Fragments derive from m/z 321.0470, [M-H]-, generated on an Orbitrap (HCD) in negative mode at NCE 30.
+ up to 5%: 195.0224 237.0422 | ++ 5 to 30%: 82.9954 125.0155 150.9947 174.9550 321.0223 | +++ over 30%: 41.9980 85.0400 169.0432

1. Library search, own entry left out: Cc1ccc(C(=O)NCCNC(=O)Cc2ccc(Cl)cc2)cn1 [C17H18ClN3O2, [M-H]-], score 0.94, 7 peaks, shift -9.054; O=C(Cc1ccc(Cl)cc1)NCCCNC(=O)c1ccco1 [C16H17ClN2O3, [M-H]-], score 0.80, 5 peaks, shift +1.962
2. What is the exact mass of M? 322.0543
3. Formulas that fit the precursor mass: C15H15ClN2O2S (0.0 ppm), C8H14F3N2O6P (+0.4 ppm), C12H10N4O7 (-2.1 ppm), C17H16Cl2O2 (+4.8 ppm); 49 CHNOPSFCl formulas within 5 ppm
4. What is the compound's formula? C15H15ClN2O2S
5. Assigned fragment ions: 82.9954 C4H3S-; 41.9980 CNO-
6. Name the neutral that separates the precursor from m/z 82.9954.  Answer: C11H11ClN2O2
7. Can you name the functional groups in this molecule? amide, benzene ring, thiophene, aryl chloride
8. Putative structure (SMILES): O=C(Cc1ccc(Cl)cc1)NCCNC(=O)c1cccs1
